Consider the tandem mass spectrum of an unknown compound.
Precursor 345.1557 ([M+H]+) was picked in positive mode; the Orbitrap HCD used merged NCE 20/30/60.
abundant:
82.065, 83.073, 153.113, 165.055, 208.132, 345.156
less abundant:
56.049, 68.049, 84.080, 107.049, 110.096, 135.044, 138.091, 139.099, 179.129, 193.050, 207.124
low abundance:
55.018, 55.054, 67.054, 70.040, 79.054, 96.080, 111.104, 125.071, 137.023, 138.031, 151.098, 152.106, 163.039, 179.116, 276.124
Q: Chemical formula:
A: C17H20N4O4
Q: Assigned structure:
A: O=C(C(C)Oc1ccc2c(c1)OCO2)N1CCC(n2nccn2)CC1
